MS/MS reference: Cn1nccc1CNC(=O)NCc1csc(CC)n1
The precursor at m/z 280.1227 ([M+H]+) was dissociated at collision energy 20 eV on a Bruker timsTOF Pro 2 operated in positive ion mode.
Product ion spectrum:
Ion m/z: 126.038; 143.064; 95.061; 169.044; 112.087; 220.091; 280.124; 138.066
intensity: 100; 96; 39; 24; 7; 6; 6; 2
